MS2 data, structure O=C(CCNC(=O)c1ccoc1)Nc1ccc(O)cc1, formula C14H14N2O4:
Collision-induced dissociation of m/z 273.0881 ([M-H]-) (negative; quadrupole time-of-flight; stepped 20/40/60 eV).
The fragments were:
• 108.046 | 999
• 273.090 | 735
• 162.056 | 608
• 107.038 | 352
• 110.025 | 151
• 150.056 | 62
• 134.024 | 54
• 205.062 | 44
• 118.029 | 39
• 132.044 | 26
CCS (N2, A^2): 162.9
